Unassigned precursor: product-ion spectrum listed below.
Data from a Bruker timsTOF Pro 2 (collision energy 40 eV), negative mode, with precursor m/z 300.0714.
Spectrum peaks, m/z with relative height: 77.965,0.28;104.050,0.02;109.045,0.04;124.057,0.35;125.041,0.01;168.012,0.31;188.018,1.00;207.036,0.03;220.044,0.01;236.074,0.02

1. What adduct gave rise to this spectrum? [M-H]-
2. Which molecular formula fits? C13H16FNO4S
3. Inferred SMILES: Cc1ccc(F)c(S(=O)(=O)NC2(CC(=O)O)CCC2)c1
